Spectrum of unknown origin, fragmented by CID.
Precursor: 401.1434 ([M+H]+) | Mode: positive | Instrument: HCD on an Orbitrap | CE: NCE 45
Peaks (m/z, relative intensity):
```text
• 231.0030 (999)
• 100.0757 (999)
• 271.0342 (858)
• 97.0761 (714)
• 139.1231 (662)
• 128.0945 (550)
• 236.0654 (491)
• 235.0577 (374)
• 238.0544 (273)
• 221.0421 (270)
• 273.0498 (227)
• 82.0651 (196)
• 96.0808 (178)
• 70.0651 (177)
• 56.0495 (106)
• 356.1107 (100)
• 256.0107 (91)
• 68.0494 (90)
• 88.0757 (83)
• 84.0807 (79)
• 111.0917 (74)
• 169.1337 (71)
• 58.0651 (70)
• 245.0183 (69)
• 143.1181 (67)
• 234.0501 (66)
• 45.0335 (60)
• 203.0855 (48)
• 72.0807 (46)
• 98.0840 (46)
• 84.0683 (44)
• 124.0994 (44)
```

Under [M+H]+, neutral M equals 401.1434 - 1.0073 = 400.1361 Da.
Of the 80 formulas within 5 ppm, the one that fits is C22H25ClN2OS (-3.7 ppm, RDBE 11).
MS2 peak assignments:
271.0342 C16H12ClS+, loss of C6H14N2O
238.0544 C16H11Cl+, loss of C6H15N2OS
236.0654 C16H12S+, loss of C6H14ClN2O
235.0577 C16H11S+, loss of C6H15ClN2O
231.0030 C13H8ClS+, loss of C9H18N2O
139.1231 C8H15N2+, loss of C14H11ClOS
128.0945 C6H12N2O+, loss of C16H14ClS
100.0757 C5H10NO+, loss of C17H16ClNS
97.0761 C5H9N2+, loss of C17H17ClOS
Here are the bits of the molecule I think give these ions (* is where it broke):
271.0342 *CCC=C1c2ccccc2Sc2ccc(Cl)cc21
236.0654 *CCC=C1c2ccccc2Sc2ccc(*)cc21
235.0577 *CCC=C1c2ccccc2Sc2ccc(*)cc21
139.1231 *CCN1CCN(CC*)CC1
What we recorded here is Zuclopenthixol, with formula C22H25ClN2OS and SMILES OCCN1CCN(CCC=C2c3ccccc3Sc3ccc(Cl)cc32)CC1.
